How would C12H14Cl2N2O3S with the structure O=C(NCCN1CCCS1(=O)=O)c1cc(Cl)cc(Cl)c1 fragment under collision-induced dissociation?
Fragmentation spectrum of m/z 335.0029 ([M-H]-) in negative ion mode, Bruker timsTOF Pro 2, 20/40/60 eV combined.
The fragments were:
335.0035 / 82 "C12H13Cl2N2O3S-" | 213.9827 / 3 "C9H6Cl2NO-" |
189.0339 / 2 "C6H9N2O3S-" | 144.9613 / 3 "C6H3Cl2-" |
120.0121 / 100 "C3H6NO2S-" | 91.9815 / 25 "CH2NO2S-" |
64.9708 / 6 "HO2S-"
